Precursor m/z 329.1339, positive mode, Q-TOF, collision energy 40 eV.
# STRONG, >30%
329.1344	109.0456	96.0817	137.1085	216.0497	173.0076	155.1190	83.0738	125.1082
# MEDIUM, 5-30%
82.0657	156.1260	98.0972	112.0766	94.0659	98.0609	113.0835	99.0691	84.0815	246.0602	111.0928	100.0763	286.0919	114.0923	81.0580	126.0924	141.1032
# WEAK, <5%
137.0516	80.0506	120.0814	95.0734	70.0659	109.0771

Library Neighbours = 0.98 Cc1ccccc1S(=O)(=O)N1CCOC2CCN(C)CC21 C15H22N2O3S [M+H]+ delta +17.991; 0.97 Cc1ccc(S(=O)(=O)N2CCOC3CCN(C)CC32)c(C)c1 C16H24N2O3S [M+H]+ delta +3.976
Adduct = [M+H]+
Formula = C15H21FN2O3S
Precursor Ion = C15H22FN2O3S+
Fragments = 216.0497 C9H11FNO2S+; 173.0076 C7H6FO2S+; 155.1190 C8H15N2O+; 125.1082 C7H13N2+; 109.0456 C7H6F+; 96.0817 C6H10N+; 83.0738 C5H9N+; 82.0657 C5H8N+
Smiles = Cc1ccc(F)cc1S(=O)(=O)N1CCOC2CCN(C)CC21
Name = 4-(5-fluoro-2-methylbenzenesulfonyl)-6-methyl-octahydro-2H-pyrido[4,3-b][1,4]oxazine
